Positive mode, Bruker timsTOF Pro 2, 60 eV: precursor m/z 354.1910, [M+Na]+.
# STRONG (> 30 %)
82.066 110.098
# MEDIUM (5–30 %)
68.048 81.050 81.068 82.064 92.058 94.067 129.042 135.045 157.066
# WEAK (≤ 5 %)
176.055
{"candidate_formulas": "C17H25N5O2 (+2.9 ppm), C11H27F2N5O4 (-4.0 ppm), C14H29N5O2S (-7.3 ppm); 16 CHNOPSFCl formulas within 10 ppm", "formula": "C17H25N5O2", "smiles": "c1cnn(CC2CCCCN2Cc2noc(C3CCOCC3)n2)c1"}
